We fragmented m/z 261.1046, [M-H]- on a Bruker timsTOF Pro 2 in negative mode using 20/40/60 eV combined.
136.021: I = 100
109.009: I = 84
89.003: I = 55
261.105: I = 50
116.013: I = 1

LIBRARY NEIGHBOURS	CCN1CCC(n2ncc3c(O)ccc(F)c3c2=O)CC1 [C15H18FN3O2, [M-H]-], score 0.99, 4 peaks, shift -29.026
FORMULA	C14H15FN2O2
SMILES	O=c1c2c(F)ccc(O)c2cnn1C1CCCCC1
NAME	2-cyclohexyl-8-fluoro-5-hydroxy-1,2-dihydrophthalazin-1-one
